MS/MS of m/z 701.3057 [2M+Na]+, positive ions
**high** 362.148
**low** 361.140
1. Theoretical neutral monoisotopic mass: 339.1583
2. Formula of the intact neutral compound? C19H21N3O3
3. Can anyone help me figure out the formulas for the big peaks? 362.148 C19H21N3NaO3+
4. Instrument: Bruker timsTOF Pro 2
5. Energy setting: stepped 20/40/60 eV
6. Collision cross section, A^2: 259.8
